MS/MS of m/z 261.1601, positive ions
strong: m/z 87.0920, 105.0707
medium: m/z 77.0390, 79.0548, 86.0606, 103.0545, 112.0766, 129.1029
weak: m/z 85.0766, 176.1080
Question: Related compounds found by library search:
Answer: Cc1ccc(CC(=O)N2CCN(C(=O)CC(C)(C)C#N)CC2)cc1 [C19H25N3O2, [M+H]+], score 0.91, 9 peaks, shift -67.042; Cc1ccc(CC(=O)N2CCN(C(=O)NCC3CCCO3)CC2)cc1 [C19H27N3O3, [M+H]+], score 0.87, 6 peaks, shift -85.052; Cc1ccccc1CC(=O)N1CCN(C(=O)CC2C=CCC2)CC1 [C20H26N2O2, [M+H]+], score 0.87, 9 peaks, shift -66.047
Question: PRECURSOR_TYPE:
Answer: [M+H]+
Question: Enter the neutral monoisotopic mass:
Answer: 260.1525
Question: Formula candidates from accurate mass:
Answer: C8H20N8S (-1.3 ppm), C15H20N2O2 (+1.3 ppm), C14H25ClO2 (-5.7 ppm), C10H20F4N2O (+6.3 ppm), C8H17FN8O (+7.3 ppm); 8 CHNOPSFCl formulas within 10 ppm
Question: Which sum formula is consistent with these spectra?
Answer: C15H20N2O2
Question: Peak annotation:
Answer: 129.1029 C6H13N2O+; 105.0707 C8H9+; 87.0920 C4H11N2+
Question: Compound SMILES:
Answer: C(C(=O)N1CCN(C(C)=O)CC1)c1ccc(C)cc1
Question: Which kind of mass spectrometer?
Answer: Bruker timsTOF Pro 2
Question: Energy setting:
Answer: 40 eV
Question: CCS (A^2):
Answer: 163.7
